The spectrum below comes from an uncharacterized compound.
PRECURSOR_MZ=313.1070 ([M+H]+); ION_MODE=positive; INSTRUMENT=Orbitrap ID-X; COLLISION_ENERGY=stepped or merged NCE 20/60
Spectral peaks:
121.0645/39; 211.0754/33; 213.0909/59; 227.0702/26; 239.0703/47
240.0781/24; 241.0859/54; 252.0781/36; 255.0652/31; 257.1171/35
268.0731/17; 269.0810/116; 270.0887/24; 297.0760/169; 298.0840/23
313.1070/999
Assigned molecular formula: C18H16O5
Chemical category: Phenylpropanoids and polyketides > Isoflavonoids
Library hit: 4',6,7-Trimethoxyisoflavone
Report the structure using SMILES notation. COc1ccc(-c2coc3cc(OC)c(OC)cc3c2=O)cc1
